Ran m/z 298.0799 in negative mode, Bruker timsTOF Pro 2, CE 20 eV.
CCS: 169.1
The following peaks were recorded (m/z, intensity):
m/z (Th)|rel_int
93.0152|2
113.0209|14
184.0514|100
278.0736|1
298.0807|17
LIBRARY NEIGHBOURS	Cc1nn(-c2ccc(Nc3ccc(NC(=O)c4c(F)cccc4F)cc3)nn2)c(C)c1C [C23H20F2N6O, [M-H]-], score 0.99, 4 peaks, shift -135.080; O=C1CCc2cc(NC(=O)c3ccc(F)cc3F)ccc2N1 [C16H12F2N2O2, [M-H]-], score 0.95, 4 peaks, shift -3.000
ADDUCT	[M-H]-
CANDIDATE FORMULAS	C16H11F2N3O (+0.5 ppm), C11H17N5OS2 (-0.9 ppm), C12H18N3O2PS (+4.8 ppm), C14H16F2NO2P (-5.0 ppm), C9H22N3O2PS2 (-6.5 ppm); 40 CHNOPSFCl formulas within 10 ppm
FORMULA	C16H11F2N3O
PRECURSOR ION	C16H10F2N3O-
FRAGMENTS	184.0514 C10H6N3O-, 113.0209 C6H3F2-
SMILES	O=C(Nc1cccc(-c2ncc[nH]2)c1)c1cccc(F)c1F
